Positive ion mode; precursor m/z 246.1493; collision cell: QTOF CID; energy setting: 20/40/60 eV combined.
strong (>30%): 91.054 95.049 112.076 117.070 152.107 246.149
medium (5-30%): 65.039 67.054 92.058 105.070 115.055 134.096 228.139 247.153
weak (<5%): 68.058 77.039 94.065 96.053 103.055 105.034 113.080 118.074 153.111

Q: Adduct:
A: [M+H-H2O]+
Q: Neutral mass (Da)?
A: 263.1521
Q: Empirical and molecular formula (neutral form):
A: C15H21NO3
Q: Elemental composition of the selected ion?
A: C15H20NO2+
Q: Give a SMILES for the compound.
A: CC1(O)CC(C(=O)NC(CO)Cc2ccccc2)C1
